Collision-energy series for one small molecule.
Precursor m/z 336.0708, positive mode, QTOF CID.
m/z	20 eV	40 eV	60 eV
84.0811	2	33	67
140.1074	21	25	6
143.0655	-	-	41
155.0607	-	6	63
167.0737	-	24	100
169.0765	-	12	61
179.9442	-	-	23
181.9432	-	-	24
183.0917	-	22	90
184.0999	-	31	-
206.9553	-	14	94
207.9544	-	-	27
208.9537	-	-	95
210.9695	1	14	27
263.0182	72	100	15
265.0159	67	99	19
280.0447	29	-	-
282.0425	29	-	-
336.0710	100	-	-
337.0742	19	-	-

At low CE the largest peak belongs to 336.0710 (C15H19BrN3O+); by high CE, 167.0737 (C12H9N+) is largest.
Ionized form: [M+H]+. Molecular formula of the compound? C15H18BrN3O. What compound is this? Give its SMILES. CCC(=O)NC1CCCN(c2ccc(Br)cc2C#N)C1.
